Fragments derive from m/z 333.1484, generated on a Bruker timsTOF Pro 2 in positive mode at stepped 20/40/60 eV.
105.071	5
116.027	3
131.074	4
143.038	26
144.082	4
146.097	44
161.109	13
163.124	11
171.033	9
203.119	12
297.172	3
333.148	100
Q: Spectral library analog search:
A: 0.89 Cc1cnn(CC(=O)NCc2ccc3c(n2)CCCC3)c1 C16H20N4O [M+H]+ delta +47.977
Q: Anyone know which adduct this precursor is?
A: [M+H]+
Q: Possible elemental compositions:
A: C17H21ClN4O (+2.2 ppm), C16H26Cl2N2O (-3.3 ppm), C12H23F3N2O3S (+9.0 ppm); 58 CHNOPSFCl formulas within 10 ppm
Q: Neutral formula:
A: C17H21ClN4O
Q: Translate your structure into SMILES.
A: Cc1nn(CC(=O)NCc2ccc3c(n2)CCCC3)c(C)c1Cl
Q: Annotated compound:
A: 2-(4-chloro-3,5-dimethyl-1H-pyrazol-1-yl)-N-[(5,6,7,8-tetrahydroquinolin-2-yl)methyl]acetamide
